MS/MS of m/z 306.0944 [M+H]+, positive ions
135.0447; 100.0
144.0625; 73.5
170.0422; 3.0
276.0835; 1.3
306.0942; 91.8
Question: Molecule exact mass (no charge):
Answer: 305.0863
Question: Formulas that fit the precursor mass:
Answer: C10H21ClFNO4S (+2.4 ppm), C16H13F2NO3 (+2.5 ppm), C10H15F4NO5 (-5.0 ppm), C7H18F2N5O2PS (-5.1 ppm); 49 CHNOPSFCl formulas within 10 ppm
Question: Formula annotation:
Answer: C16H13F2NO3
Question: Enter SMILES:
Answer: CN(C(=O)Cc1ccc2c(c1)OCO2)c1c(F)cccc1F
Question: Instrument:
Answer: Bruker timsTOF Pro 2
Question: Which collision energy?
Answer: 20 eV
Question: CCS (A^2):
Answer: 164.2
